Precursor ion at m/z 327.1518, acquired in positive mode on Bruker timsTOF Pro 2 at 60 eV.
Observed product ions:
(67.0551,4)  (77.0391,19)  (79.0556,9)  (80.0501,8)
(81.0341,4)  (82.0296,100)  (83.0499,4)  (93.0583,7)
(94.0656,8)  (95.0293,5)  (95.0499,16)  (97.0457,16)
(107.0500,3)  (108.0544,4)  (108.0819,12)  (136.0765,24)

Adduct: [M+H]+
Fragments: 95.0293 C6H4F+, 94.0656 C6H8N+, 83.0499 C5H7O+, 77.0391 C6H5+, 67.0551 C5H7+
Formula: C16H20F2N2O3
Rdbe: 7
Smiles: Cc1cc(C2(C(=O)NC3CC4C(C3)C4(F)F)CCOCC2)on1
